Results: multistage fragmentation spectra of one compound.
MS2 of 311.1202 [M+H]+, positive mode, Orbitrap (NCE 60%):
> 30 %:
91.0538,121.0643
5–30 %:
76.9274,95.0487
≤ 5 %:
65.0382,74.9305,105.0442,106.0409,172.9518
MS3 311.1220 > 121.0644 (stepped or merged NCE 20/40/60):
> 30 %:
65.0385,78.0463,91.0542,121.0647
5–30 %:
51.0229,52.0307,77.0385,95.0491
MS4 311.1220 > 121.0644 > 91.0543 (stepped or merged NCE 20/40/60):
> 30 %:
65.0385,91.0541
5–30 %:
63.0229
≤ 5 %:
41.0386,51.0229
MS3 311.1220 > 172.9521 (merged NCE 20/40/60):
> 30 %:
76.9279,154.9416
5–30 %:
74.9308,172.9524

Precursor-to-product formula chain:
C18H19N2OS+ -(C10H10N2S)-> C8H9O+ -(CH2O)-> C7H7+
Formula: C18H18N2OS
Name: 2-[(3-methoxybenzyl)sulfanyl]-5,6,7,8-tetrahydro-3-quinolinecarbonitrile
Smiles: COc1cccc(CSc2nc3c(cc2C#N)CCCC3)c1
